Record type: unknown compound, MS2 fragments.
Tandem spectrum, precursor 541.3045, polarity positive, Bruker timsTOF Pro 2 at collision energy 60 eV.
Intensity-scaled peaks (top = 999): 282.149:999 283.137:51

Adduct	[2M+Na]+
Formula	C16H21NO2
Smiles	O=C(NC1CCC(O)CC1)c1ccc2c(c1)CCC2
